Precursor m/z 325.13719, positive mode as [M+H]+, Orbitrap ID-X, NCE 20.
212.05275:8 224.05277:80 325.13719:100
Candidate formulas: C19H20N2OS (+0.9 ppm), C15H23ClF2O3 (-1.4 ppm), C14H15F3N6 (-3.4 ppm), C18H25ClOS (-4.8 ppm); 26 CHNOPSFCl formulas within 5 ppm
Predicted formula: C19H20N2OS
What's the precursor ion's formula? C19H21N2OS+
Interpreted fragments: 224.05277 C14H10NS+, 212.05275 C13H10NS+
What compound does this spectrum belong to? N-[4-(1,3-benzothiazol-2-yl)benzyl]pentanamide
In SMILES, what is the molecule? CCCCC(=O)NCc1ccc(-c2nc3ccccc3s2)cc1
